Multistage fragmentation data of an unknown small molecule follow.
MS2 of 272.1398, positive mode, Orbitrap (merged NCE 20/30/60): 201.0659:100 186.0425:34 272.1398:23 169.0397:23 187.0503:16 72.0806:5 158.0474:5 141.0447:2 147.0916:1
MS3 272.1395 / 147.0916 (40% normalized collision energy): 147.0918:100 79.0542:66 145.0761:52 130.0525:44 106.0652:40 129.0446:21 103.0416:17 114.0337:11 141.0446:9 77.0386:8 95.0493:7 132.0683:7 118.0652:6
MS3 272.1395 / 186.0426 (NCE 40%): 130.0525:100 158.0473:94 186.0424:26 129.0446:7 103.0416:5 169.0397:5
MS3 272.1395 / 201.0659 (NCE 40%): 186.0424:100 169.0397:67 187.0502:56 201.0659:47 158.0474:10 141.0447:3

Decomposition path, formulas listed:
C15H18N3O2+, minus C6H7NO2 gives C9H11N2+
C15H18N3O2+, minus C5H12N gives C10H6N2O2+
C15H18N3O2+, minus C4H9N gives C11H9N2O2+
{"adduct": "[M+H]+", "formula": "C15H17N3O2", "smiles": "COc1ccc2cc(NC(=O)N3CCCC3)ccc2n1"}
